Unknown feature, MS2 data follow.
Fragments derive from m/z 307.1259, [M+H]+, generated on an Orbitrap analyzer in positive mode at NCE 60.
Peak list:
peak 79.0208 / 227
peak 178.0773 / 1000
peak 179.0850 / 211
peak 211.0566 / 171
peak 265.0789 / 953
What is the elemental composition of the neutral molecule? C19H18N2S. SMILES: C1=C(c2ccc(-c3ccccc3)cc2)N2CCCCN=C2S1.
